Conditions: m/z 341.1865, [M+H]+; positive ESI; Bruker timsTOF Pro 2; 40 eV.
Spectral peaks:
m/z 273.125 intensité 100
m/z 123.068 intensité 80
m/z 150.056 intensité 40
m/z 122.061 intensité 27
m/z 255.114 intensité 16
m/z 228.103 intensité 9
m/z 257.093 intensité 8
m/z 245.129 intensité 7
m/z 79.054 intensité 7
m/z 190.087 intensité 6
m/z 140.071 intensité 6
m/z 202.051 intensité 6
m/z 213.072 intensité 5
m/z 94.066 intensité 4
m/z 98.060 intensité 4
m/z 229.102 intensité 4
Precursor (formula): C20H25N2O3+
The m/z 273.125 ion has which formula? C15H17N2O3+
Which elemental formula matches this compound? C20H24N2O3
What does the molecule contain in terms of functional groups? amide, methoxy, benzene ring, pyridine
Molecular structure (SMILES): O(C)c1ccc(N(C(=O)c2cc(CC)[nH]c(=O)c2)C(C)C2CC2)cc1
Exam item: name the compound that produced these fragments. N-(1-cyclopropylethyl)-6-ethyl-N-(4-methoxyphenyl)-2-oxo-1,2-dihydropyridine-4-carboxamide
